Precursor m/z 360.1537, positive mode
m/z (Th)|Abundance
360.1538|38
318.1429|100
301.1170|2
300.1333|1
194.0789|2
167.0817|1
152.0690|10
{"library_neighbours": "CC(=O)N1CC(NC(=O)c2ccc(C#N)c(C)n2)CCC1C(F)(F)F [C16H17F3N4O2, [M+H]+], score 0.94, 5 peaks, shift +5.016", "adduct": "[M+H]+", "candidate_formulas": "C16H20F3N3O3 (+2.1 ppm), C21H23ClFNO (+3.4 ppm), C12H16F3N9O (+9.6 ppm); 72 CHNOPSFCl formulas within 10 ppm", "formula": "C16H20F3N3O3", "fragments": "318.1429 C14H19F3N3O2+; 152.0690 C6H9F3N+", "rdbe": "7", "smiles": "CC(=O)N1CC(NC(=O)c2coc(CC3CC3)n2)CCC1C(F)(F)F", "instrument": "Bruker timsTOF Pro 2", "collision_energy": "20 eV", "ccs": "180.9"}
